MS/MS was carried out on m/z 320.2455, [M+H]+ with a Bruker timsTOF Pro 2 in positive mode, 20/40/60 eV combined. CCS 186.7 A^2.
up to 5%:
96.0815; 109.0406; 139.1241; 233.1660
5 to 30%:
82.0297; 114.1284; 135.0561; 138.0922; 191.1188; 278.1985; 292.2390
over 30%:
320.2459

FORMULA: C17H29N5O
SMILES: CC(C)N(Cc1cn(Cc2coc(C(C)(C)C)n2)nn1)C(C)C
